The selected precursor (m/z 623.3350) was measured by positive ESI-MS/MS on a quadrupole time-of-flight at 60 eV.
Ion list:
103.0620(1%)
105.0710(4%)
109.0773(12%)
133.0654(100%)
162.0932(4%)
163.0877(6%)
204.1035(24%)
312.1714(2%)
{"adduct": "[2M+H]+", "precursor_ion": "C36H43N6O4+", "formula": "C18H21N3O2", "smiles": "C(CNC(=O)c1cc(C)cc(C)c1)C(=O)NCc1cccnc1"}
